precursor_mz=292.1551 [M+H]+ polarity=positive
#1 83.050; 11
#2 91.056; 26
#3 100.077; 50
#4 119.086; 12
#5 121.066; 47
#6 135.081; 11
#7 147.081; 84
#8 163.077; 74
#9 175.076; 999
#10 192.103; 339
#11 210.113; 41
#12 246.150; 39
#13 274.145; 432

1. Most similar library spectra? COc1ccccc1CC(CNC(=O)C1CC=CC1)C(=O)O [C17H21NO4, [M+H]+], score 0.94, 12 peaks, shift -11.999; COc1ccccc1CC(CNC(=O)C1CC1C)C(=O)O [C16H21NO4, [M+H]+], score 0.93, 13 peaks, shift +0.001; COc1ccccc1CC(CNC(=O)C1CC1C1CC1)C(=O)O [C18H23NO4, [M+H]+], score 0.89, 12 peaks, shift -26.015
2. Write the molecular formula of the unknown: C16H21NO4
3. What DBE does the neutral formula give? 7
4. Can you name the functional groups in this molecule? carboxylic acid; amide; methoxy; benzene ring
5. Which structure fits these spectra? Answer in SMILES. COc1ccccc1CC(CNC(=O)C1CCC1)C(=O)O
6. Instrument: Bruker timsTOF Pro 2
7. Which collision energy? 20 eV
8. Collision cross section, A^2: 164.6
